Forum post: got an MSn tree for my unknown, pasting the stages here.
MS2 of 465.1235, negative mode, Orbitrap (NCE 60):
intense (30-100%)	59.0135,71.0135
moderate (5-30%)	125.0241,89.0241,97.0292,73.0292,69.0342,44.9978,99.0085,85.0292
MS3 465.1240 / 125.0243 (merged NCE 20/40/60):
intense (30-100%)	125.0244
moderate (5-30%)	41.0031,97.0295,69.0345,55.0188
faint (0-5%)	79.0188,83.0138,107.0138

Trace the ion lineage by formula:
C18H25O14-, minus C12H20O11 gives C6H5O3-
What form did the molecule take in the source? [M+HCOO]-. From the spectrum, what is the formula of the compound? C17H24O12. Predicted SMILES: Cc1occc(=O)c1OC1OC(COC2OCC(O)(CO)C2O)C(O)C(O)C1O.
